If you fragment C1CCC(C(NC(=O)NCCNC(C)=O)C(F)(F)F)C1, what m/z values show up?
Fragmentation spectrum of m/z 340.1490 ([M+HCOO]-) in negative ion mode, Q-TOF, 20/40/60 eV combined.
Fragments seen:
127.051  100 = C5H7N2O2-; 254.131  8 = C12H17FN3O2-; 274.138  31; 294.144  28 = C12H19F3N3O2-
CCS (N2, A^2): 172.2
